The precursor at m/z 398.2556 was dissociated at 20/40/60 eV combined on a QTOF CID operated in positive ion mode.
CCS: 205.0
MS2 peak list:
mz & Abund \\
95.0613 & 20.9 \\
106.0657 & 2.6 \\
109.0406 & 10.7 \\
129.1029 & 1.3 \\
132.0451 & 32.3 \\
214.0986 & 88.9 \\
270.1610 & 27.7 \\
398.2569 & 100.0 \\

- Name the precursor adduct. [M+H]+
- Exact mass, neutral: 397.2478
- What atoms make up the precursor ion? C22H32N5O2+
- Assign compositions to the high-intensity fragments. 270.1610 C16H20N3O+; 214.0986 C12H12N3O+; 132.0451 C8H6NO+; 109.0406 C5H5N2O+; 95.0613 C5H7N2+
- Label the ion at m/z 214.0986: C12H12N3O+
- what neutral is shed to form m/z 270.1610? C6H12N2O
- Which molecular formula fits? C22H31N5O2
- Resolved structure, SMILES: Cc1cc(C(=O)Nc2ccccc2CN2CCCC(C(N)=O)C2)nn1C(C)(C)C
- Title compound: 1-{[2-(1-tert-butyl-5-methyl-1H-pyrazole-3-amido)phenyl]methyl}piperidine-3-carboxamide
